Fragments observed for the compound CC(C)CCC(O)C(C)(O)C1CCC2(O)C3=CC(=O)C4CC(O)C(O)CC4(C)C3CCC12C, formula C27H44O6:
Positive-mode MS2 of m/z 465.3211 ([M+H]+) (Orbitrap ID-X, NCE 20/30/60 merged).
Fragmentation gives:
57.0696 / 29
67.0539 / 22
81.0695 / 100
93.0695 / 23
99.0800 / 30
107.0851 / 33
109.1008 / 50
145.1009 / 28
173.0959 / 30
181.1585 / 25
249.1487 / 31
283.1696 / 26
411.2902 / 33
429.3001 / 60
447.3105 / 64
465.3212 / 89
